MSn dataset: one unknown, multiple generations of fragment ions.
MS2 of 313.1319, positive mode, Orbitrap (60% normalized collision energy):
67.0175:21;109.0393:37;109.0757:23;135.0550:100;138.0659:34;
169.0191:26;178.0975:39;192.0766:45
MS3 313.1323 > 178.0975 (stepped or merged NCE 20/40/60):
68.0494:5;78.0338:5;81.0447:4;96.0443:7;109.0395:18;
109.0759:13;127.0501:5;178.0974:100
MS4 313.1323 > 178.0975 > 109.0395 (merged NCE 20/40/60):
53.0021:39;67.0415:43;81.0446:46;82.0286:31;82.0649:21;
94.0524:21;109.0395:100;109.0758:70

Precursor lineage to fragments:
C13H21N4O3S+ -(C4H9NO2S)-> C9H12N3O+
Determine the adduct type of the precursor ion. [M+H]+
Which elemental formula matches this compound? C13H20N4O3S
Structure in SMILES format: c1(S(=O)(=O)NC(C)CC)c(C)[nH]c(C)c1-c1nnc(C)o1
Identify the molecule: N-(BUTAN-2-YL)-2,5-DIMETHYL-4-(5-METHYL-1,3,4-OXADIAZOL-2-YL)-1H-PYRROLE-3-SULFONAMIDE
